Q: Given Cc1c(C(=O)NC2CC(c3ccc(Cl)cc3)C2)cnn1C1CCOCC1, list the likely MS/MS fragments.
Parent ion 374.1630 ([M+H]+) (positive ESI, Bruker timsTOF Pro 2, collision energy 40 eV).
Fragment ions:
ms2 = {67.0541: (6, "C5H7+"), 95.0607: (6, "C5H7N2+"), 109.0405: (45, "C5H5N2O+"), 121.0403: (9, "C6H5N2O+"), 125.0162: (19, "C7H6Cl+"), 126.0664: (10, "C5H8N3O+"), 129.0702: (59, "C10H9+"), 130.0783: (100, "C10H10+"), 152.0823: (7, "C7H10N3O+"), 165.0472: (83, "C10H10Cl+"), 193.0977: (18, "C10H13N2O2+"), 290.1062: (26, "C15H17ClN3O+"), 302.1062: (9, "C16H17ClN3O+")}
CCS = 205.5
